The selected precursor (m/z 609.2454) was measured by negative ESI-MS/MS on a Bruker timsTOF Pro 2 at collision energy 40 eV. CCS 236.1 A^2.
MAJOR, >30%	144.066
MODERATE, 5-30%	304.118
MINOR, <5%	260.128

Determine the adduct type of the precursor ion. [2M-H]-
Chemical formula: C16H19NO5
Exercise: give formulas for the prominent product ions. 304.118 C16H18NO5-, 260.128 C15H18NO3-, 144.066 C6H10NO3-
RDBE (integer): 8
Tentative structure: O=C(O)CC1COCCN1C(=O)C1CCOc2ccccc21
